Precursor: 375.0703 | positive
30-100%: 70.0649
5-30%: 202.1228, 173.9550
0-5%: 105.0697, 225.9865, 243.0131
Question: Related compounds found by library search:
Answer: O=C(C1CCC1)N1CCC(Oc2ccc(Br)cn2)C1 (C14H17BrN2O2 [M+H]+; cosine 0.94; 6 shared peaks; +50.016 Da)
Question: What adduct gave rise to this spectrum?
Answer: [M+H]+
Question: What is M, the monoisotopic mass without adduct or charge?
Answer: 374.0630
Question: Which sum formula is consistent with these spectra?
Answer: C18H19BrN2O2
Question: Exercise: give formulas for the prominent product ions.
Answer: 202.1228 C13H16NO+, 173.9550 C5H5BrNO+, 70.0649 C4H8N+
Question: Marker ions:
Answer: 70.0649 = pyrrolinium (proline/pyrrolidine immonium)
Question: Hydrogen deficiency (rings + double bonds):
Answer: 10
Question: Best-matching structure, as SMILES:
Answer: Cc1cccc(CC(=O)N2CCC(Oc3ncccc3Br)C2)c1
Question: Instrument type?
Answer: Orbitrap ID-X
Question: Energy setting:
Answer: NCE 30
